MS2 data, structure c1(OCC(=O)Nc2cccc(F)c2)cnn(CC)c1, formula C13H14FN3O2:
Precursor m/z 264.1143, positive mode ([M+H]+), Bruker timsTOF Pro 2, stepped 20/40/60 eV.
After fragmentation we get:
intense: 264.1146. moderate: 153.0609 152.0513 125.0717 124.0566 113.0717 111.0536 110.0534 109.0459 97.0435 95.0297. faint: 209.1090 96.0376 85.0408 84.0357 77.0400.
